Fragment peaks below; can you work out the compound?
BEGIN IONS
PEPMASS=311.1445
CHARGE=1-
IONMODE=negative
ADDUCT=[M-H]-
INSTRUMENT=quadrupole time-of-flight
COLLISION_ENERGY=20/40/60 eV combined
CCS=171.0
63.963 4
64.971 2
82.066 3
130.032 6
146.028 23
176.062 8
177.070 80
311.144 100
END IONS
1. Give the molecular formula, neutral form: C15H24N2O3S
2. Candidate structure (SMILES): COCc1ccccc1CS(=O)(=O)NC1(CN)CCCC1
